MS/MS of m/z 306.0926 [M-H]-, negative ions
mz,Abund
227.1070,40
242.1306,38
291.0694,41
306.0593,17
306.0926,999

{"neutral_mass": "307.0991", "formula": "C14H17N3O3S", "fragments": "291.0694 C13H13N3O3S-", "neutral_losses": "CH3 (a methyl radical) to 291.0694", "smiles": "COc1ncc(NS(=O)(=O)c2c(C)cc(C)cc2C)cn1", "instrument": "Orbitrap ID-X", "collision_energy": "NCE 20"}
